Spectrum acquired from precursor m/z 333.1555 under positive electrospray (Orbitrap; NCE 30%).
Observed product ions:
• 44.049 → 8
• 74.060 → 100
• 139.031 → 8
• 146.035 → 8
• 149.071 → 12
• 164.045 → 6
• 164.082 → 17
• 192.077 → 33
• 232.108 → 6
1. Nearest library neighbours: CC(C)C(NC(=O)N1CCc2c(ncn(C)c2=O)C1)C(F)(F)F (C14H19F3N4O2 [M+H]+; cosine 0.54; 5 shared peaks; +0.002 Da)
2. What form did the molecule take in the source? [M+H]+
3. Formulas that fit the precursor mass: C14H22F2N4OS (0.0 ppm), C16H20N4O4 (-0.7 ppm), C11H23F3N4O2S (-3.5 ppm); 24 CHNOPSFCl formulas within 5 ppm
4. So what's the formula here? C16H20N4O4
5. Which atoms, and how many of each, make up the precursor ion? C16H21N4O4+
6. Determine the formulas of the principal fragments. 232.108 C12H14N3O2+; 192.077 C9H10N3O2+; 164.082 C8H10N3O+; 149.071 C8H9N2O+; 74.060 C3H8NO+; 44.049 C2H6N+
7. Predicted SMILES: COCC(N)C(=O)Nc1ccc(OCc2noc(C3CC3)n2)cc1
